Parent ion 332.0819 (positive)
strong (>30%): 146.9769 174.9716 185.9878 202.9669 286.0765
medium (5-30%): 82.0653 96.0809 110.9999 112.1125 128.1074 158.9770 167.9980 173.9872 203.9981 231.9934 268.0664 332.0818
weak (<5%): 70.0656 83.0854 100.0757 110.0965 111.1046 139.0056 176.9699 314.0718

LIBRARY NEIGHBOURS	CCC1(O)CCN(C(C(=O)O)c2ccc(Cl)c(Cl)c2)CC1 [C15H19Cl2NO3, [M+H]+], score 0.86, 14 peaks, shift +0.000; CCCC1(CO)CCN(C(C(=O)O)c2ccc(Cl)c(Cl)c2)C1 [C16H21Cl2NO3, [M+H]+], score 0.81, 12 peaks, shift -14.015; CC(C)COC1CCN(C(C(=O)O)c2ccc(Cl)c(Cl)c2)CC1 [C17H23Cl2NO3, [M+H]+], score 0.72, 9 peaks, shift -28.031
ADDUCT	[M+H]+
CANDIDATE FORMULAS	C15H19Cl2NO3 (+1.3 ppm), C13H21Cl2F2NS (+1.9 ppm), C11H17ClF3N3OS (+4.0 ppm), C9H17ClF2N5O2P (-9.1 ppm); 79 CHNOPSFCl formulas within 10 ppm
FORMULA	C15H19Cl2NO3
PRECURSOR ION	C15H20Cl2NO3+
FRAGMENTS	286.0765 C14H18Cl2NO+, 202.9669 C8H5Cl2O2+, 185.9878 C8H6Cl2N+, 174.9716 C7H5Cl2O+, 158.9770 C7H5Cl2+, 146.9769 C6H5Cl2+, 112.1125 C7H14N+, 82.0653 C5H8N+
SMILES	CCC1(O)CCN(C(C(=O)O)c2cccc(Cl)c2Cl)CC1
NAME	2-(2,3-dichlorophenyl)-2-(4-ethyl-4-hydroxypiperidin-1-yl)acetic acid
INSTRUMENT	Bruker timsTOF Pro 2
COLLISION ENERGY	40 eV
CCS	171.8
